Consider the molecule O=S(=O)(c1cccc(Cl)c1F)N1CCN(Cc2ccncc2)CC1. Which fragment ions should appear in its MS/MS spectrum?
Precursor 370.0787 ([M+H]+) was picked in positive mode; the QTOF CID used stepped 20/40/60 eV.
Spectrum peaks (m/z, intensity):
strong (>30%): 370.080 135.092
medium (5-30%): 291.037 92.050 80.050 97.077 177.127
weak (<5%): 106.066
CCS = 184.4
